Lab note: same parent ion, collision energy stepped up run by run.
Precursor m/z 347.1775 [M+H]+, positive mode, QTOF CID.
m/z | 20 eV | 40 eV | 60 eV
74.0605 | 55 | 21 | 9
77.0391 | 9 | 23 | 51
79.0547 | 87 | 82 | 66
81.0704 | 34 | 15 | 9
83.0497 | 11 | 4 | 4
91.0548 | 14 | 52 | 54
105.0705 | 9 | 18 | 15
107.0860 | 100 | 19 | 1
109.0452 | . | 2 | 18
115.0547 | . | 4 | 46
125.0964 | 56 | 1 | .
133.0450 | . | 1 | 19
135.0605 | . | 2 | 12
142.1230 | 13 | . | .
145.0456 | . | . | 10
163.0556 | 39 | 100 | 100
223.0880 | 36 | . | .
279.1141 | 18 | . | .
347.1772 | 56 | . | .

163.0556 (C10H8FO+) becomes the base peak at high energy, while 107.0860 (C8H11+) holds that role at low energy.
{"fragments": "279.1141 C14H16FN2O3+, 223.0880 C11H12FN2O2+, 163.0556 C10H8FO+, 142.1230 C8H16NO+, 135.0605 C9H8F+, 133.0450 C9H6F+, 125.0964 C8H13O+, 115.0547 C9H7+", "formula": "C19H23FN2O3", "smiles": "Cc1c(CNC(=O)NC2CCOC(C3CC3)C2)oc2ccc(F)cc12", "name": "1-(2-cyclopropyloxan-4-yl)-3-[(5-fluoro-3-methyl-1-benzofuran-2-yl)methyl]urea"}
